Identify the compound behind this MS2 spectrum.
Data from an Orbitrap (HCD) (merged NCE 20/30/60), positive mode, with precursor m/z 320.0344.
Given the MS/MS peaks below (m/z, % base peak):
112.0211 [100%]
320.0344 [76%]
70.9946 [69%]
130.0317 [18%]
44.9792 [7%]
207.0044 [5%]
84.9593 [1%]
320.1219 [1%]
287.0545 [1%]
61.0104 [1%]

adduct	[M+H]+
formula	C14H13N3S3
smiles	Cc1nc(CSc2ncnc3sc4c(c23)CCC4)cs1
